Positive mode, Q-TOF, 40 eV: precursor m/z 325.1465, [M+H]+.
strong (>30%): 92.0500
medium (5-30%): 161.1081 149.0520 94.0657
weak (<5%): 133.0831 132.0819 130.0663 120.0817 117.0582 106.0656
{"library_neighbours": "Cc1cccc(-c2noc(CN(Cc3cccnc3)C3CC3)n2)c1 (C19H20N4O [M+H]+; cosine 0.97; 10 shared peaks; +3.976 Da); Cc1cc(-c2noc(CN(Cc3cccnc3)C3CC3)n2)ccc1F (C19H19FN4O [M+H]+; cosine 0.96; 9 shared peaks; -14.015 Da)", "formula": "C18H17FN4O", "smiles": "Fc1ccc(-c2noc(CN(Cc3cccnc3)C3CC3)n2)cc1"}
